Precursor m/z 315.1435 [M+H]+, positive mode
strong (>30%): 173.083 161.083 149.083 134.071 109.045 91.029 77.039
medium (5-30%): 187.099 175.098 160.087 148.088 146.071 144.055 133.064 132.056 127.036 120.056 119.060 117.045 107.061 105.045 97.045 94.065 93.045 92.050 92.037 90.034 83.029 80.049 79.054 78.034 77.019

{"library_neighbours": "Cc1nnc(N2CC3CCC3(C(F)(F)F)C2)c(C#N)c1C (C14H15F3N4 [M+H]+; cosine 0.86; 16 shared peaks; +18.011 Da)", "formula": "C14H17F3N4O", "fragments": "149.083 C7H9N4+, 134.071 C7H8N3+, 109.045 C4H7F2O+", "rdbe": "7", "smiles": "Cc1nnc(N2CCCC(O)(C(F)(F)F)CC2)c(C#N)c1C", "instrument": "Bruker timsTOF Pro 2", "collision_energy": "60 eV", "ccs": "165.3"}
